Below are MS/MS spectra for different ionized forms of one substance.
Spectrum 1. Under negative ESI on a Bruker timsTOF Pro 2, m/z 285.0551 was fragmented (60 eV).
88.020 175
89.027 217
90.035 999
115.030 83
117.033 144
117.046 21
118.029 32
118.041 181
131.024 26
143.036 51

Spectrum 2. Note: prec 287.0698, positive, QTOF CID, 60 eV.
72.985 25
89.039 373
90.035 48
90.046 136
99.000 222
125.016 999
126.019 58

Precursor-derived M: 286.0624 from 285.0551 as [M-H]-, 286.0625 from 287.0698 as [M+H]+.
Candidate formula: C14H11ClN4O. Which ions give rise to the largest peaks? from the [M+H]+ precursor, 125.016 C7H6Cl+; 89.039 C7H5+. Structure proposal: O=C(NCc1ccc(Cl)cc1)c1cccc2nn[nH]c12.
